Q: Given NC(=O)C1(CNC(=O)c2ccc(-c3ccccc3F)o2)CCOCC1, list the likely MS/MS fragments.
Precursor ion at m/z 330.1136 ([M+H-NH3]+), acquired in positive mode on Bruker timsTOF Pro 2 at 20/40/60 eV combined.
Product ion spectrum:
<peaks>
330.114 15
302.119 31
284.109 4
272.108 14
218.062 5
206.062 7
189.035 100
133.045 84
97.065 23
</peaks>
